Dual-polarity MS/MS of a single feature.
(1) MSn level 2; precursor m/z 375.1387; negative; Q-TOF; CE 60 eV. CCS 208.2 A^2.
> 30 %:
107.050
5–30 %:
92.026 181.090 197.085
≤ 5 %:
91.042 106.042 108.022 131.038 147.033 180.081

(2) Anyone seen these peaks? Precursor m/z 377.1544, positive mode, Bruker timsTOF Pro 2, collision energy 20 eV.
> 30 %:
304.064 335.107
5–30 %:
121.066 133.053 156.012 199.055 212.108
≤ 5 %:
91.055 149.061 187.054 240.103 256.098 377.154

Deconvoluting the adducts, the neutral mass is 376.1460 from 375.1387 as [M-H]-, 376.1471 from 377.1544 as [M+H]+.
Determine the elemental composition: C19H24N2O4S. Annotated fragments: from the [M+H]+ precursor, 335.107 C16H19N2O4S+, 304.064 C15H14NO4S+, 212.108 C14H14NO+, 156.012 C6H6NO2S+, 121.066 C8H9O+. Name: N-{4-[methyl(propan-2-yl)sulfamoyl]phenyl}-2-(3-methylphenoxy)acetamide. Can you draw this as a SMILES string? Cc1cccc(OCC(=O)Nc2ccc(S(=O)(=O)N(C)C(C)C)cc2)c1.
